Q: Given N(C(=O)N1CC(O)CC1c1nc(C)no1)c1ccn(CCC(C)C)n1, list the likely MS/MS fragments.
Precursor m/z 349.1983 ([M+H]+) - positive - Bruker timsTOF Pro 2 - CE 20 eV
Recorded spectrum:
strong [30-100%] | 349.1991 180.1138 170.0931 86.0602
medium [5-30%] | 196.0723
weak [0-5%] | 168.0770
